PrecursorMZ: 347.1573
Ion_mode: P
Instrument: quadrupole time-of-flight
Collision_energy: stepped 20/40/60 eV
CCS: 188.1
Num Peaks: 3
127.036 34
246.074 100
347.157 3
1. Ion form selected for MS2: [M+H]+
2. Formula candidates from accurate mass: C10H23FN4O8 (+0.1 ppm), C19H20F2N2O2 (+2.1 ppm), C9H18F4N8O2 (+3.3 ppm), C15H29Cl2FO3 (+6.5 ppm), C9H24F2N8S2 (-9.6 ppm); 67 CHNOPSFCl formulas within 10 ppm
3. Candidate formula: C19H20F2N2O2
4. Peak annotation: 246.074 C14H10F2NO+; 127.036 C7H5F2+
5. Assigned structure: O=C(NC1CCOCC1)c1ccc(NCc2cccc(F)c2F)cc1
